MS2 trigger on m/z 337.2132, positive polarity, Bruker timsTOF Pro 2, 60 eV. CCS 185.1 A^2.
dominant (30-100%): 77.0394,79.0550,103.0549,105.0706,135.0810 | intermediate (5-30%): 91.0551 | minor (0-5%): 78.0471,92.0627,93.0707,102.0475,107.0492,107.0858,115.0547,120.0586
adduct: [M+H]+
precursor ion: C18H29N2O4+
fragments: 135.0810 C9H11O+, 105.0706 C8H9+, 79.0550 C6H7+
formula: C18H28N2O4
groups: amide, alcohol, methoxy, tertiary amine, benzene ring, piperidine
smiles: C(c1ccc(OC)c(COCC)c1)N1CCCC(O)(CC(N)=O)C1
